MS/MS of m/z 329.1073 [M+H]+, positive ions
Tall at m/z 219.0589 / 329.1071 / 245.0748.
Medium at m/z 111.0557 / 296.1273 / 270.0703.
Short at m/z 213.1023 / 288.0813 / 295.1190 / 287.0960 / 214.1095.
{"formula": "C16H16N4O2S", "precursor_ion": "C16H17N4O2S+", "fragments": "245.0748 C13H13N2OS+, 219.0589 C11H11N2OS+, 111.0557 C5H7N2O+", "rdbe": "11", "groups": "thioether; benzene ring; pyrimidine", "smiles": "Cc1nnc(C(C)Sc2nc(=O)c(C)c(-c3ccccc3)[nH]2)o1", "instrument": "Bruker timsTOF Pro 2", "collision_energy": "20 eV", "ccs": "174.3"}
